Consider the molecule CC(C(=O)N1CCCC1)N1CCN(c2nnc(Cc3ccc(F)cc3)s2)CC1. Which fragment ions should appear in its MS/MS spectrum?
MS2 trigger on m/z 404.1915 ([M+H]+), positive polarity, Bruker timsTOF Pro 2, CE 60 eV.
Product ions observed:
large [>30%]: 236.066; 262.082; 109.046. medium [5-30%]: 134.041; 96.082; 193.024. small [<5%]: 94.066; 100.023; 140.028; 127.034; 70.066.
Collision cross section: 205.1
